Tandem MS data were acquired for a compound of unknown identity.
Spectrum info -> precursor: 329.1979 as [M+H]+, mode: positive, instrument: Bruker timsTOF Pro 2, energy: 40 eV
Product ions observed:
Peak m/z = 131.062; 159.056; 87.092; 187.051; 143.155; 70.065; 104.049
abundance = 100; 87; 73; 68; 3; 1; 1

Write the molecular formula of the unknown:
C18H24N4O2
Identify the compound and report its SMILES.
c1(=O)cnc2ccccc2n1CC(=O)N1CCN(C(C)(C)C)CC1
